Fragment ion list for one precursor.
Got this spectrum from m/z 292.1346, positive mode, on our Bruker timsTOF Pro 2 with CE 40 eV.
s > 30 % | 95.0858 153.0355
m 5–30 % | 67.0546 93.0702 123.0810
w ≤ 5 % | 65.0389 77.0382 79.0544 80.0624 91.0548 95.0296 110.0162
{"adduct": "[M+H-NH3]+", "formula": "C16H21FN2O3", "groups": "amide; methoxy; benzene ring; aryl fluoride", "smiles": "COc1ccc(C(=O)NC2CCCCCC2C(N)=O)c(F)c1"}
